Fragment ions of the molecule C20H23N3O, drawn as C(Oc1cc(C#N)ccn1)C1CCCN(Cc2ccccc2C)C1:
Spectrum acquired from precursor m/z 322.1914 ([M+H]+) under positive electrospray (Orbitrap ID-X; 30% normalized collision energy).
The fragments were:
MAJOR (30-100%): 105.069
MODERATE (5-30%): 91.054 / 202.159 / 322.192
MINOR (0-5%): 96.080 / 98.096 / 131.085 / 148.112
